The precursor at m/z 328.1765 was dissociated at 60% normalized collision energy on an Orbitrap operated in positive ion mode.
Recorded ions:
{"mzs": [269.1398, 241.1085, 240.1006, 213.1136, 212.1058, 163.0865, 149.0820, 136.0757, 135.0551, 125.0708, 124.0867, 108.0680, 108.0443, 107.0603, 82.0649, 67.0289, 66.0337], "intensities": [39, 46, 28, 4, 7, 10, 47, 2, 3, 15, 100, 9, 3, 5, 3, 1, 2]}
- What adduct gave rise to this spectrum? [M+H]+
- Monoisotopic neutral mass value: 327.1695
- What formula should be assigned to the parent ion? C17H22N5O2+
- Key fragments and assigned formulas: 269.1398 C15H17N4O+; 241.1085 C13H13N4O+; 163.0865 C9H11N2O+; 149.0820 C7H9N4+; 124.0867 C6H10N3+; 108.0680 C6H8N2+; 107.0603 C6H7N2+
- The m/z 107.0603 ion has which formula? C6H7N2+
- Which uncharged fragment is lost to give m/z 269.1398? C2H5NO
- Chemical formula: C17H21N5O2
- Ring/double-bond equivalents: 10
- Functional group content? aniline nitrogen; guanidine; benzene ring; pyrimidine
- Propose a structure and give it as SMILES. c1cc(OCC)ccc1NC(=NC(C)=O)Nc1nc(C)cc(C)n1
